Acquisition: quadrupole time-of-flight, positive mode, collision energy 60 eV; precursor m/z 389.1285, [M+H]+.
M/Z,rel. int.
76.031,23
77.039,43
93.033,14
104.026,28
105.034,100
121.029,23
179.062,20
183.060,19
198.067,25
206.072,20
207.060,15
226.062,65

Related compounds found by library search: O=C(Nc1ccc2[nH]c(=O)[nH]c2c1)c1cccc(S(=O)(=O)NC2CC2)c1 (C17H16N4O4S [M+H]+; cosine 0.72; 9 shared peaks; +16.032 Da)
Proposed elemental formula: C18H20N4O4S
Diagnostic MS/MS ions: 105.034 = benzoyl, 77.039 = phenyl
Structure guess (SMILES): CCN(CC)S(=O)(=O)c1cccc(C(=O)Nc2ccc3[nH]c(=O)[nH]c3c2)c1
Give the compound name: 3-(diethylsulfamoyl)-N-(2-oxo-2,3-dihydro-1H-1,3-benzodiazol-5-yl)benzamide
